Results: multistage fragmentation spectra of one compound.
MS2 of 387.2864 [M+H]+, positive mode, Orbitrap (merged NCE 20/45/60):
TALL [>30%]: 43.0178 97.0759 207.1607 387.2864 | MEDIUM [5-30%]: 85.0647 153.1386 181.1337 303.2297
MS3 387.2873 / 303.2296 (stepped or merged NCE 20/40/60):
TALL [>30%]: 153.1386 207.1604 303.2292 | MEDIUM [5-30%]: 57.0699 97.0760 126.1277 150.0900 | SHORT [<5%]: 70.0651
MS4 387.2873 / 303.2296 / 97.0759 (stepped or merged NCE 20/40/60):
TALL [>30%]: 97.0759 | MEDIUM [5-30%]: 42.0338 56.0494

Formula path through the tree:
C21H35N6O+, minus C5H8O gives C16H27N6+, minus C11H18N4 gives C5H9N2+
Proposed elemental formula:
C21H34N6O
Structure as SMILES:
c1c(C)nn(Cc2nnc(N3CCC(C(C)(C)C)C3)n2CC2CCCO2)c1C
